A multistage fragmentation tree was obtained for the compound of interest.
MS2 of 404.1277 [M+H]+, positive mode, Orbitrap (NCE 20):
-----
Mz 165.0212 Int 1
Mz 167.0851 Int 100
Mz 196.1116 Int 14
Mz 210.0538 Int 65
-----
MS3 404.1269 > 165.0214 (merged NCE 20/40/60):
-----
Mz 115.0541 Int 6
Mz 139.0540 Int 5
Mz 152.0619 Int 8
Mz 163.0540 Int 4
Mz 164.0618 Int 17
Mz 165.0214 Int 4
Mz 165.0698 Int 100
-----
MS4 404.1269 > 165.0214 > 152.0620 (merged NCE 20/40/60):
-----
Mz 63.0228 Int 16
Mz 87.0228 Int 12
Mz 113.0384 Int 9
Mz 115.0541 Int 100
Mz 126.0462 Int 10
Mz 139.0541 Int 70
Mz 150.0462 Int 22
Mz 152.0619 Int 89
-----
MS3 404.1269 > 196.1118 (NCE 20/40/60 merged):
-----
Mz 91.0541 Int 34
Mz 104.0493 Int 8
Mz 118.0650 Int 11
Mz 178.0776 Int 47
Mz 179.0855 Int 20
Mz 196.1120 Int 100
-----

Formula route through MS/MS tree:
C22H19ClN5O+ -(C8H5ClN4O)-> C14H14N+
Deduce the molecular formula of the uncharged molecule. C22H18ClN5O
SMILES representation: O=C(NCc1nnnn1-c1ccc(Cl)cc1)C(c1ccccc1)c1ccccc1
